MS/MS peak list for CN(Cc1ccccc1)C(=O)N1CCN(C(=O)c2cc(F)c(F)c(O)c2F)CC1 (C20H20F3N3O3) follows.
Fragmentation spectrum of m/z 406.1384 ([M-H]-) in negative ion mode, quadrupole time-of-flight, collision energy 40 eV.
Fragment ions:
127.000, 2%; 182.006, 18%; 183.014, 4%; 196.022, 2%; 209.029, 4%; 210.038, 6%; 211.046, 12%; 218.050, 3%; 237.048, 10%; 238.057, 16%
242.043, 2%; 257.055, 19%; 285.050, 2%; 314.077, 3%; 406.139, 100%
Ion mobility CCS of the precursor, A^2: 201.1
